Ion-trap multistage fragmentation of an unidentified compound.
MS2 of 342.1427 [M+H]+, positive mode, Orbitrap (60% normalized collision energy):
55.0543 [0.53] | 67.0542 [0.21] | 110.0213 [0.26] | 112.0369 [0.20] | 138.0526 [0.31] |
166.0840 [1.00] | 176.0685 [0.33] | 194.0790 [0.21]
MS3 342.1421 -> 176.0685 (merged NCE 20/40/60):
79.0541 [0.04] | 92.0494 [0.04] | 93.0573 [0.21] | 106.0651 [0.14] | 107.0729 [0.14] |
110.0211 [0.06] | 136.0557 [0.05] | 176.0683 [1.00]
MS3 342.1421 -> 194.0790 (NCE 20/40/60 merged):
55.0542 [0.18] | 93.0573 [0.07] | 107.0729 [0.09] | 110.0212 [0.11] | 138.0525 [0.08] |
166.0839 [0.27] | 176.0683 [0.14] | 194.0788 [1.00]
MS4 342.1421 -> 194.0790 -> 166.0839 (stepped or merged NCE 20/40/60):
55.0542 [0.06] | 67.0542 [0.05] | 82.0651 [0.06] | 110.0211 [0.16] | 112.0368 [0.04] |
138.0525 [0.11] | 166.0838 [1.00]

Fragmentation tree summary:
C16H19F3N3O2+ -(C8H10N2O2)-> C8H9F3N+
C16H19F3N3O2+ -(C8H8N2O)-> C8H11F3NO+ -(CO)-> C7H11F3N+
FORMULA	C16H18F3N3O2
SMILES	O=C1CN(C(=O)C2CCN(CC(F)(F)F)CC2)c2ccccc2N1
